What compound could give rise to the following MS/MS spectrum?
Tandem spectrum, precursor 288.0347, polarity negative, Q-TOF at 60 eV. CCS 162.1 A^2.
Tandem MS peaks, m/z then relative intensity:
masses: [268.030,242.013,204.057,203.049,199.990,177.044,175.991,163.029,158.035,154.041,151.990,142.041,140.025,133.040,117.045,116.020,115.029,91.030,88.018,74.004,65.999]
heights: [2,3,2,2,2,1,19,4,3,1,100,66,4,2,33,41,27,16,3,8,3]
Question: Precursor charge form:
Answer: [M-H]-
Question: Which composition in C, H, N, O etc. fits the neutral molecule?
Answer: C14H9ClFN3O
Question: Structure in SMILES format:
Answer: O=C(Nc1cc(Cl)ccc1F)c1ccc2nccn2c1
Question: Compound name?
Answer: N-(5-chloro-2-fluorophenyl)imidazo[1,2-a]pyridine-6-carboxamide
